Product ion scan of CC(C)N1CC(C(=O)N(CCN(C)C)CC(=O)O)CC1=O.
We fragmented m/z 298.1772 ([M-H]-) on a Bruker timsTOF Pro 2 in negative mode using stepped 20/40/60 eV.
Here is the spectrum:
+++, > 30 %	124.077 [C7H10NO-] 145.098 [C6H13N2O2-] 152.072 [C8H10NO2-] 183.113 [C9H15N2O2-] 298.178 [C14H24N3O4-]
++, 5–30 %	138.055 [C7H8NO2-] 154.088 [C8H12NO2-] 254.187 [C13H24N3O2-]
